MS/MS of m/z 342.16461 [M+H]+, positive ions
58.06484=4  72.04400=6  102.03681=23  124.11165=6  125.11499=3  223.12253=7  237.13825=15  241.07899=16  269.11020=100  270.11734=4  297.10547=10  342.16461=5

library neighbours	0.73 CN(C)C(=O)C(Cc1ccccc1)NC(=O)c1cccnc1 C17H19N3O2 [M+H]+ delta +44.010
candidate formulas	C14H18F3N7 (-0.7 ppm), C19H23N3OS (+3.4 ppm), C11H19N9O4 (+3.9 ppm), C14H29FNO3PS (-4.8 ppm); 20 CHNOPSFCl formulas within 5 ppm
formula	C19H23N3OS
fragments	297.10547 C17H17N2OS+, 269.11020 C16H17N2S+, 241.07899 C14H13N2S+, 223.12253 C15H15N2+, 102.03681 C4H8NS+
rdbe	10
smiles	Cc1cccc(-c2nc3c(c(SCC(=O)N(C)C)n2)CCCC3)c1
instrument	Orbitrap ID-X
collision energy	NCE 45%
